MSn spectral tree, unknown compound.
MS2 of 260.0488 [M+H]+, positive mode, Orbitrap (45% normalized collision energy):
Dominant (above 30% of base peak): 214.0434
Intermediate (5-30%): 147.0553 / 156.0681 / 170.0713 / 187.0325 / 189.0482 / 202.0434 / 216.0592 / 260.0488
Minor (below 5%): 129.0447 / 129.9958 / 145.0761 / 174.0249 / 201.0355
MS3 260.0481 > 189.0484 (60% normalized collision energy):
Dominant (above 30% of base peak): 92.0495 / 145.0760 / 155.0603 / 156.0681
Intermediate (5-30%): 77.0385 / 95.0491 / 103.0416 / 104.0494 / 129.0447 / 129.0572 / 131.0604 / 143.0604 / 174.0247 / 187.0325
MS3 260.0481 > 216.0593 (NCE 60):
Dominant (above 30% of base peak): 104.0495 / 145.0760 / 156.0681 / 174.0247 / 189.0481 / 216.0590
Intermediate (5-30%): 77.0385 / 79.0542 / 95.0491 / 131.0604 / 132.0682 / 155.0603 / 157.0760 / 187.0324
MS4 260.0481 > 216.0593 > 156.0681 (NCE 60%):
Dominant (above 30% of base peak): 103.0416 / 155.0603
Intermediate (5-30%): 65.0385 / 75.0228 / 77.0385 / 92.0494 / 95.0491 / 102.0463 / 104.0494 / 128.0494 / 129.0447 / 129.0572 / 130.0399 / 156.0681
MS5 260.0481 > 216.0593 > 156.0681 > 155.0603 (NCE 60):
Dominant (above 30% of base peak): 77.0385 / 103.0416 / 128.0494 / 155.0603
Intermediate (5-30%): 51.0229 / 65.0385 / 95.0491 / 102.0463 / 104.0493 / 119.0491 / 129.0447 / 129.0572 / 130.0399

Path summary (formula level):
C12H10N3O2S+ -(CO2)-> C11H10N3S+
FORMULA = C12H9N3O2S
SMILES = O=C([O-])C[n+]1c(-c2cscn2)[nH]c2ccccc21
NAME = [2-(1,3-thiazol-4-yl)-1H-benzimidazol-1-yl]acetic acid
